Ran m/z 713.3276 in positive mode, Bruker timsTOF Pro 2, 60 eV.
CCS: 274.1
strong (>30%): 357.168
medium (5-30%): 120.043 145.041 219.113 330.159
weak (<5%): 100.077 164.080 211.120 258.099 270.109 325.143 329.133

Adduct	[2M+H]+
Neutral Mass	356.1597
Formula	C17H20N6O3
Smiles	CCn1c(C2CC(OC)CN2C(=O)c2ccc3cncn3c2)n[nH]c1=O
